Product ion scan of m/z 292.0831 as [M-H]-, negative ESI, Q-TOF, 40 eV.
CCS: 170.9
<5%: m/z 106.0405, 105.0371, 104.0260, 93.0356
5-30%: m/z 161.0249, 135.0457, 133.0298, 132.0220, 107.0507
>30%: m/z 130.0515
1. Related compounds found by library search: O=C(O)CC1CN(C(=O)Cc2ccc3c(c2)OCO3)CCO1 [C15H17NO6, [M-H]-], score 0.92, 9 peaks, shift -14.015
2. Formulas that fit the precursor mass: C14H15NO6 (+1.5 ppm), C11H16FNO7 (-2.4 ppm), C8H16N5O5P (+5.0 ppm), C13H16N3O3P (-8.7 ppm); 32 CHNOPSFCl formulas within 10 ppm
3. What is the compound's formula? C14H15NO6
4. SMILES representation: O=C(O)C1COCCN1C(=O)Cc1ccc2c(c1)OCO2
